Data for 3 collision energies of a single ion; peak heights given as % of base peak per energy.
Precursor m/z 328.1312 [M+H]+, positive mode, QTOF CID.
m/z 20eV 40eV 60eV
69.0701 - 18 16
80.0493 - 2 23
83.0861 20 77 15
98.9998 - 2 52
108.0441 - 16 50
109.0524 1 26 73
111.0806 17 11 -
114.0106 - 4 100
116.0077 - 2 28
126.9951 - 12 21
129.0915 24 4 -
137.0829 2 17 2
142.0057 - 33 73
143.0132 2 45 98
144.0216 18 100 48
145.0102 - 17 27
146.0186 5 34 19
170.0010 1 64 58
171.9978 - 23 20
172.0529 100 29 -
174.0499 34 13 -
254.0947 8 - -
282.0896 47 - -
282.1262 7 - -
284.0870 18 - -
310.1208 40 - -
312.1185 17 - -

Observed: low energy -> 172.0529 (C8H11ClNO+) base peak; high energy -> 114.0106 (C5H5ClN+) base peak.
What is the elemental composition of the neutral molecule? C16H22ClNO4. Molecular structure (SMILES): CCOc1c(Cl)cccc1NC(=O)CC(CC)(CC)C(=O)O.
